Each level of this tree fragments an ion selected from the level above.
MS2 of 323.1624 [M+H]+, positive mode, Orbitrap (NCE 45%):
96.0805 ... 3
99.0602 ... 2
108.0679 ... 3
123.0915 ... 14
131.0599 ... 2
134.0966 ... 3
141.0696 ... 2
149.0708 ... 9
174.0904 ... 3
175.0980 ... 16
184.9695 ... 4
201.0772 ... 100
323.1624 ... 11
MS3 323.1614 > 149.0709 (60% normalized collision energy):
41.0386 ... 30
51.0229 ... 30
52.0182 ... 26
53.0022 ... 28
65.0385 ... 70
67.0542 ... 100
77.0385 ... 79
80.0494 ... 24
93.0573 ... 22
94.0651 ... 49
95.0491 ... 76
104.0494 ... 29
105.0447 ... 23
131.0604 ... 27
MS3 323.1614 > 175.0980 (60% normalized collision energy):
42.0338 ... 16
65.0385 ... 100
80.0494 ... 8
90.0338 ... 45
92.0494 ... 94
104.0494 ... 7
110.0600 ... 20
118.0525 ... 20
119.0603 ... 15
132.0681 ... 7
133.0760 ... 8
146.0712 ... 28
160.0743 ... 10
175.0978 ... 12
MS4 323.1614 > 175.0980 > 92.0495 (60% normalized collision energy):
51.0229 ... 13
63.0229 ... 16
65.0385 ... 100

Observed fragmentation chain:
C17H19N6O+ -(C9H10N4)-> C8H9N2O+
C17H19N6O+ -(C8H8N2O)-> C9H11N4+ -(C3H5N3)-> C6H6N+
Formula	C17H18N6O
Smiles	CC(C)c1ncncc1C(=O)Nc1cccc(-c2nncn2C)c1
